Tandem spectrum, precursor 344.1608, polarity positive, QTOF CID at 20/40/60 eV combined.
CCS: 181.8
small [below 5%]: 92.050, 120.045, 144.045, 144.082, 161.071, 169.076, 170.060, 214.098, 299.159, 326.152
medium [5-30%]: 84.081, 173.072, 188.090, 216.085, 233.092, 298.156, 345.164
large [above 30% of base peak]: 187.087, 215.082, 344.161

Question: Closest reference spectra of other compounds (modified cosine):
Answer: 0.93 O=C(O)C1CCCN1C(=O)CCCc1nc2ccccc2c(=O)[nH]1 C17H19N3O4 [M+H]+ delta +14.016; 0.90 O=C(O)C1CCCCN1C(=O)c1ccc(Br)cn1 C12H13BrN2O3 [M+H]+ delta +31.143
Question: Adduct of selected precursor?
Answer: [M+H]+
Question: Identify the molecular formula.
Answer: C18H21N3O4
Question: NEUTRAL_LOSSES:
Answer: CH2O2 (formic acid (or H2O + CO)) to 298.156
Question: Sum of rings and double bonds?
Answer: 10
Question: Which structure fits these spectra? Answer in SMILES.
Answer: O=C(CCCc1nc2ccccc2c(=O)[nH]1)NC1(C(=O)O)CCCC1
